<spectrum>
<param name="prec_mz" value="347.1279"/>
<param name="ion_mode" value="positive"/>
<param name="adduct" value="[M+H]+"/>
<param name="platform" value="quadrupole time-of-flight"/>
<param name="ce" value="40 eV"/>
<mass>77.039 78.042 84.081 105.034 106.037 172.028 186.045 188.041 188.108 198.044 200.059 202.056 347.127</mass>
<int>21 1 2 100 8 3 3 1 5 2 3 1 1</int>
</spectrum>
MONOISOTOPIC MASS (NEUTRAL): 346.1197
Formula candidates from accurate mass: C10H18F4N6OS (+2.1 ppm), C17H19ClN4O2 (+2.8 ppm), C15H18ClF3N4 (+9.9 ppm); 88 CHNOPSFCl formulas within 10 ppm
Candidate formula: C17H19ClN4O2
What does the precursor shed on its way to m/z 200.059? C9H9NO
What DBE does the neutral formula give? 10
Present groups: amide, methoxy, benzene ring, pyrimidine, aryl chloride
In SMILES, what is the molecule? COc1ncc(Cl)c(N2CCCN(C(=O)c3ccccc3)CC2)n1
